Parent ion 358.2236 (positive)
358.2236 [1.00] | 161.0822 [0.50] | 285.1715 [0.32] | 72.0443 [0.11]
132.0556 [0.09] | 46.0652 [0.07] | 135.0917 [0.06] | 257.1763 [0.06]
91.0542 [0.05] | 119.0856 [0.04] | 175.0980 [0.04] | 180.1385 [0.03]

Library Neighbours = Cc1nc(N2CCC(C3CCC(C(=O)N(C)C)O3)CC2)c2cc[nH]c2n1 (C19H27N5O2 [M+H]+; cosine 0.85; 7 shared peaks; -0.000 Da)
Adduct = [M+H]+
Formula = C19H27N5O2
Fragments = 285.1715 C16H21N4O+; 161.0822 C8H9N4+; 132.0556 C7H6N3+; 72.0443 C3H6NO+; 46.0652 C2H8N+
Smiles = CCc1nc(C#N)cc(N2CCC(C3CCC(C(=O)N(C)C)O3)CC2)n1
Instrument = Orbitrap ID-X
Collision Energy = stepped or merged NCE 20/45/60
